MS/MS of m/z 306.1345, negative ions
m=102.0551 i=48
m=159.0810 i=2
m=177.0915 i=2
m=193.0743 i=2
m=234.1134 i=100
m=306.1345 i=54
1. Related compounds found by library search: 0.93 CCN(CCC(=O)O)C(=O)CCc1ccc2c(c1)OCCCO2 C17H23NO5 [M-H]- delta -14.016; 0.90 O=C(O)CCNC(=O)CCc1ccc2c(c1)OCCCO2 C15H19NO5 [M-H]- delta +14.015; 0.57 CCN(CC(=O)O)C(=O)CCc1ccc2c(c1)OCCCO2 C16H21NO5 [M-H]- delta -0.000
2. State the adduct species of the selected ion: [M-H]-
3. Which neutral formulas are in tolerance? C16H21NO5 (-0.6 ppm), C12H17F4N5 (-0.8 ppm), C10H22N5O4P (+2.7 ppm), C14H26FNOS2 (-7.2 ppm), C12H17N7O3 (+8.1 ppm); 24 CHNOPSFCl formulas within 10 ppm
4. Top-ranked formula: C16H21NO5
5. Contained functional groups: carboxylic acid; amide; benzene ring
6. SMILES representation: C1COc2ccc(CCC(=O)N(C)CCC(=O)O)cc2OC1
7. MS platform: Bruker timsTOF Pro 2
8. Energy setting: 20 eV
9. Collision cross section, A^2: 178.9
